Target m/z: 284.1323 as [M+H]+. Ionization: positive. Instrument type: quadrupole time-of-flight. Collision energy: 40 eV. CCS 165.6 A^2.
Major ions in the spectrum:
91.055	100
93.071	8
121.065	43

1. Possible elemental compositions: C9H16F3N5O2 (-2.1 ppm), C14H21NO3S (+2.9 ppm), C10H21NO8 (-6.0 ppm); 19 CHNOPSFCl formulas within 10 ppm
2. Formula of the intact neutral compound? C14H21NO3S
3. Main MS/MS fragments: 121.065 C8H9O+, 93.071 C7H9+, 91.055 C7H7+
4. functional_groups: sulfone; methoxy; secondary amine; benzene ring
5. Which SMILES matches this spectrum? COc1ccccc1CNCC1CCS(=O)(=O)CC1
